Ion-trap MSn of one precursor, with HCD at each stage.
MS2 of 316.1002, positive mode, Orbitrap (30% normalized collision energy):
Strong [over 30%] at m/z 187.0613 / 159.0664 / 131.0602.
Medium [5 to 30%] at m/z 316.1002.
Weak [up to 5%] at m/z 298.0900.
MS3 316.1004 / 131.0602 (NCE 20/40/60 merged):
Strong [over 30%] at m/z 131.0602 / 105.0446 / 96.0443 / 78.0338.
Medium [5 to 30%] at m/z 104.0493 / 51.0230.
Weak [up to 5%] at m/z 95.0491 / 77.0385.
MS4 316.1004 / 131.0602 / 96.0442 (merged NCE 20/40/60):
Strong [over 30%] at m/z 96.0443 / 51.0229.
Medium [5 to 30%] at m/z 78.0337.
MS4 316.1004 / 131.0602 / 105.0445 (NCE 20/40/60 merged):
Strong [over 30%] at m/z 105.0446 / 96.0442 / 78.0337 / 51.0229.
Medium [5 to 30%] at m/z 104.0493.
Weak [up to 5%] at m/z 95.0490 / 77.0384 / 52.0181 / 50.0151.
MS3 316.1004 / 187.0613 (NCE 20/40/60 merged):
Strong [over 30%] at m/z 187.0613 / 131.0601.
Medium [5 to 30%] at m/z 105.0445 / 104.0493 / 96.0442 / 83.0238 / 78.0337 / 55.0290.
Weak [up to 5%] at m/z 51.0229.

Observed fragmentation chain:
C15H12F2N5O+, minus C6H5F2N gives C9H7N4O+
1. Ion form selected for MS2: [M+H]+
2. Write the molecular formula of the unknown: C15H11F2N5O
3. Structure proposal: O=C(Cc1nc(-c2ccccn2)n[nH]1)Nc1cc(F)ccc1F
4. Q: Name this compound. N-(2,5-DIFLUOROPHENYL)-2-[3-(PYRIDIN-2-YL)-1H-1,2,4-TRIAZOL-5-YL]ACETAMIDE
